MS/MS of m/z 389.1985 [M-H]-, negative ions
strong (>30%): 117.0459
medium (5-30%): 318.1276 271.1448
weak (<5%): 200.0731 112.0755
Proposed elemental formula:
C23H26N4O2
Give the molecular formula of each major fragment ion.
318.1276 C19H16N3O2-; 271.1448 C16H19N2O2-; 117.0459 C7H5N2-
Neutral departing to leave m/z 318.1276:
C4H9N
Rings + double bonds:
13
Present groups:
amide; lactam; benzene ring; imidazole
Write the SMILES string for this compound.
CC(C)N1CC(C(=O)NCc2ccc(Cn3cnc4ccccc43)cc2)CC1=O
Instrument:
Bruker timsTOF Pro 2
Collision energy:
40 eV
Collision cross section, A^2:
211.6
